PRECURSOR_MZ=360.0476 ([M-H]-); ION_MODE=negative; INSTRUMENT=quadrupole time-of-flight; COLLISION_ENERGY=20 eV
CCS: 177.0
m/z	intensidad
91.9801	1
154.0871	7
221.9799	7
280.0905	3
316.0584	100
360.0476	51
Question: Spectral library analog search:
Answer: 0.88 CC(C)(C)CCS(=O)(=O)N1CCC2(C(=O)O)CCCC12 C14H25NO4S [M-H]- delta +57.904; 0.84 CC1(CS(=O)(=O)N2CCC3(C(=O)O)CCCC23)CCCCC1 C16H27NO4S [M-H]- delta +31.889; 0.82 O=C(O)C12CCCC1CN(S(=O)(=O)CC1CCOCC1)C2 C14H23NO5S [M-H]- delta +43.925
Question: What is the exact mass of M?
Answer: 361.0551
Question: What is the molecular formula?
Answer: C15H17ClFNO4S
Question: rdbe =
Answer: 7
Question: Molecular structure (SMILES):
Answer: O=C(O)C1CN(S(=O)(=O)Cc2cc(F)ccc2Cl)CC1C1CC1
